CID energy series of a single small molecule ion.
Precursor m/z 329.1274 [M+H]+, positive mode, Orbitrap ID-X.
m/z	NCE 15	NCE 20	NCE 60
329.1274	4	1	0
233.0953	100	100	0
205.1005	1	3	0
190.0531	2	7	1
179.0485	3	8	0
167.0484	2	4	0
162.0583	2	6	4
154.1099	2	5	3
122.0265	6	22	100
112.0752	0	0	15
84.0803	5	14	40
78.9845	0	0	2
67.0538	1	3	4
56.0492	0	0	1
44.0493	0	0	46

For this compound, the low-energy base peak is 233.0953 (C9H17N2O3S+) and the high-energy base peak is 122.0265 (C3H8NO2S+).
Identify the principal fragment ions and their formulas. 233.0953 C9H17N2O3S+; 122.0265 C3H8NO2S+; 112.0752 C6H10NO+; 84.0803 C5H10N+; 44.0493 C2H6N+
Which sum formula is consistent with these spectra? C13H20N4O4S
Structure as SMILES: CN(CC(=O)N1CCCC(Oc2cccnn2)C1)S(C)(=O)=O
